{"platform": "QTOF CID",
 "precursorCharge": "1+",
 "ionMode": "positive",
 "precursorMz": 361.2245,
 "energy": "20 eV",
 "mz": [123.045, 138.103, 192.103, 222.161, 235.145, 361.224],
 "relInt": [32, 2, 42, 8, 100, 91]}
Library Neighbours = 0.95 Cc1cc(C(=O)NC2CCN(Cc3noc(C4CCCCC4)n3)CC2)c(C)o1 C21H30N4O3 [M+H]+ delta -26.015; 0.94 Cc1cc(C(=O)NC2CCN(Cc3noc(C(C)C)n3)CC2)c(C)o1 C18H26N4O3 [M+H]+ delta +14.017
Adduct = [M+H]+
Formula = C19H28N4O3
Fragments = 235.145 C13H19N2O2+, 192.103 C11H14NO2+, 123.045 C7H7O2+
Smiles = CCCCc1nc(CN2CCC(NC(=O)c3cc(C)oc3C)CC2)no1
